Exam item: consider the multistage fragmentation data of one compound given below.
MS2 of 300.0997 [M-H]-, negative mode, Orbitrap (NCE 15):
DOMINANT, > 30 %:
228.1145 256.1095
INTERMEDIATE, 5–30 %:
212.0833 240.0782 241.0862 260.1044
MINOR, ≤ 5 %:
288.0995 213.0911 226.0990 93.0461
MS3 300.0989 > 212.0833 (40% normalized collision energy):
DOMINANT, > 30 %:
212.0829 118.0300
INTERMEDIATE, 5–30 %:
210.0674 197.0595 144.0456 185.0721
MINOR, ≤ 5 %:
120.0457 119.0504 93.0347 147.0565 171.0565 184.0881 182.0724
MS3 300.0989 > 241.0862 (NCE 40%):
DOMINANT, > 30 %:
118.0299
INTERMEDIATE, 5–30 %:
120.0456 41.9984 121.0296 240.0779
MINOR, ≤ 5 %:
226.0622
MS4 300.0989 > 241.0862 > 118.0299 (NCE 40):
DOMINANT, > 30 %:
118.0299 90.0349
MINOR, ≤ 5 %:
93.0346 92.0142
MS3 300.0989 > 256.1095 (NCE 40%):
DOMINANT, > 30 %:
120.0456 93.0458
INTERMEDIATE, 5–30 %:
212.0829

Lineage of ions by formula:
C15H14N3O4- -(C3H4O3)-> C12H10N3O-
C15H14N3O4- -(CO2)-> C14H14N3O2-
Q: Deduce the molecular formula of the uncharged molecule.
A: C15H15N3O4
Q: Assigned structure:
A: COc1ccc(C(NC(=O)c2cc(C)ncn2)C(=O)O)cc1
